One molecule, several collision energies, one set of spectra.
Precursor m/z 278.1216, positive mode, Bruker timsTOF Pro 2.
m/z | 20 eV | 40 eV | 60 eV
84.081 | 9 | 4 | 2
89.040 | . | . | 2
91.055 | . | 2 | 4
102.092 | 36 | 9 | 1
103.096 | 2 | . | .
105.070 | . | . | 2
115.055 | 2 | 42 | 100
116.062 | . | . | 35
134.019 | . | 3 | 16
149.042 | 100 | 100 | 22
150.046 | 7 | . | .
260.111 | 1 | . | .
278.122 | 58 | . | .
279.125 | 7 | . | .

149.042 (C9H9S+) dominates at low energy and 115.055 (C9H7+) at high energy.
ADDUCT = [M+H]+
FRAGMENTS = 149.042 C9H9S+, 134.019 C8H6S+, 116.062 C9H8+, 115.055 C9H7+, 102.092 C5H12NO+
FORMULA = C15H19NO2S
SMILES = O=C(C1SCCc2ccccc21)N1CCCC1CO
